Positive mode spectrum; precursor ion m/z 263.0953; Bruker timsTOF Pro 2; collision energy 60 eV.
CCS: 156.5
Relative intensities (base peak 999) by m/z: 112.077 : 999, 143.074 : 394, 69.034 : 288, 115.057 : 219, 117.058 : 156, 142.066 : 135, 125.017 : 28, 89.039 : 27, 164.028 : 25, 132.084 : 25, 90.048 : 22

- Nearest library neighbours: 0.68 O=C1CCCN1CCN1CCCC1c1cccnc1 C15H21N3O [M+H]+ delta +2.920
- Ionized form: [M+H]+
- Identify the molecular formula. C14H15ClN2O
- Identify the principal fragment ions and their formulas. 143.074 C10H9N+; 142.066 C10H8N+; 117.058 C8H7N+; 115.057 C9H7+; 112.077 C6H10NO+; 69.034 C4H5O+
- Signature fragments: 125.017 = chlorobenzyl
- Top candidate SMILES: c12ccn(CCNC(=O)C3CC3)c1ccc(Cl)c2
